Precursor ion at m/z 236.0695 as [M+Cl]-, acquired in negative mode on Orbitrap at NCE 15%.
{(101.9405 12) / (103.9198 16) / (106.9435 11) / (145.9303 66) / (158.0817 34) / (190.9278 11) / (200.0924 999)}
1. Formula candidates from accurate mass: C9H15NO4 (0.0 ppm)
2. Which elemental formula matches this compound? C9H15NO4
3. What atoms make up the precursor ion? C9H15ClNO4-
